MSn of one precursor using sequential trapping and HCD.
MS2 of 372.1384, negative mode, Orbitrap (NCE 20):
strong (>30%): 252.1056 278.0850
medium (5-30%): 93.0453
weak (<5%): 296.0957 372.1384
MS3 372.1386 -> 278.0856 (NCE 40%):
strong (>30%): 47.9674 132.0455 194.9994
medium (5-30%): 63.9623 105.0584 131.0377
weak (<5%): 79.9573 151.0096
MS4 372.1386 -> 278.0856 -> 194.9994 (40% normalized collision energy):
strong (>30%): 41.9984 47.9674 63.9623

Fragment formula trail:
C19H22N3O3S- -(C5H6N2)-> C14H16NO3S- -(C6H11)-> C8H5NO3S-
- Note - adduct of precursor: [M-H]-
- Identify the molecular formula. C19H23N3O3S
- Give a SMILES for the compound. O=C(Nc1cccnc1)Nc1cccc(CS(=O)(=O)C2CCCCC2)c1
